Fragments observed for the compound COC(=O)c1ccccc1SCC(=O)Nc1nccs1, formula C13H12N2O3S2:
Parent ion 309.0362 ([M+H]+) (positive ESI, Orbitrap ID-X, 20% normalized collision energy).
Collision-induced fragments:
101.017 999
113.017 192
126.996 266
181.032 365
233.020 220
235.000 917
277.010 916
309.036 487
